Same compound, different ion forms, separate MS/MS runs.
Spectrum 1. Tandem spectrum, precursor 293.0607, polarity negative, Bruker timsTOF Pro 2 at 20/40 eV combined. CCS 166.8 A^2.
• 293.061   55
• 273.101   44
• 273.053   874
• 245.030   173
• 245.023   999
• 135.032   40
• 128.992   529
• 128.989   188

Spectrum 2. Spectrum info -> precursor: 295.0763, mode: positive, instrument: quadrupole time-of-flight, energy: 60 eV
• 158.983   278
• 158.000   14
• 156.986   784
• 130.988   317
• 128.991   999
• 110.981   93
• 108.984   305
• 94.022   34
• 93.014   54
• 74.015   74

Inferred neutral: 294.0680 from 293.0607 as [M-H]-, 294.0690 from 295.0763 as [M+H]+
1. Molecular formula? C13H12ClFN4O
2. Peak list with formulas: from the [M-H]- precursor, 273.053 C13H10ClN4O-, 245.023 C11H6ClN4O-, 135.032 C5H3N4O-, 128.992 C6H3ClF-
3. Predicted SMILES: O=C(Nc1nnc2n1CCCC2)c1c(F)cccc1Cl
